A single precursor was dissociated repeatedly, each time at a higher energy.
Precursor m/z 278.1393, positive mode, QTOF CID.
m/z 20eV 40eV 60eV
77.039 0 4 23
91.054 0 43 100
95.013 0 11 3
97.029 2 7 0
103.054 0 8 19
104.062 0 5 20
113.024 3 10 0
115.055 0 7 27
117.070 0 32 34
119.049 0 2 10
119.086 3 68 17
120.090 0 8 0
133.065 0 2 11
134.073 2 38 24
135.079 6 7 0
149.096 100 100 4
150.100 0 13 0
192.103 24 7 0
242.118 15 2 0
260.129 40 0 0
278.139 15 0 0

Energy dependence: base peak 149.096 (C10H13O+) at low CE -> 91.054 (C7H7+) at high CE.
1. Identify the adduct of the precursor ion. [M+H]+
2. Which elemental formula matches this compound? C15H19NO4
3. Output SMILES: COc1ccc(C)cc1CCNC(=O)C1(C(=O)O)CC1
